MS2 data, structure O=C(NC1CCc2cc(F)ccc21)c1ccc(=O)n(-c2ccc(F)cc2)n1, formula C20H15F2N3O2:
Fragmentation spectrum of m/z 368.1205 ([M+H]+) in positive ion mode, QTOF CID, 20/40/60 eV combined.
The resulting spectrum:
{"msms": [[95.029,14],[115.055,12],[133.045,19],[135.061,57],[191.063,13],[217.042,18],[234.068,37],[368.121,100]]}
CCS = 190.8
